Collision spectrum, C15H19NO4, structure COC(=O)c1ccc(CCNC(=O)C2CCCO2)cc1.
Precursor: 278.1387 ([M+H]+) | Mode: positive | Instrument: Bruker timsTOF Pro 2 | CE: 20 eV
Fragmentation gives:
strong (>30%): 131.0499 [C9H7O+] 246.1139 [C14H16NO3+]
medium (5-30%): 71.0503 [C4H7O+] 148.0766 [C9H10NO+] 163.0763 [C10H11O2+] 180.1026 [C10H14NO2+]
weak (<5%): 103.0546 [C8H7+] 278.1395 [C15H20NO4+]
Ion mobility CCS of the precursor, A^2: 166.2
